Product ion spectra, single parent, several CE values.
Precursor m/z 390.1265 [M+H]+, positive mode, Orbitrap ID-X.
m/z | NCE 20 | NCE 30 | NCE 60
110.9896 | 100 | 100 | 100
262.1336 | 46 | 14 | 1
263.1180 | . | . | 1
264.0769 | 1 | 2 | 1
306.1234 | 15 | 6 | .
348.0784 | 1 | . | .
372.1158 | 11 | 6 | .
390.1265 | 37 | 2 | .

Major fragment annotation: 372.1158 C22H18N3OS+, 306.1234 C18H16N3O2+, 262.1336 C17H16N3+, 110.9896 C5H3OS+. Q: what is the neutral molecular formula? C22H19N3O2S. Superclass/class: Benzene and substituted derivatives / Anilides. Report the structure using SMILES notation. CC(C)c1ccc(NC(=O)c2cccs2)c(-c2nc3ccccc3[nH]c2=O)c1.
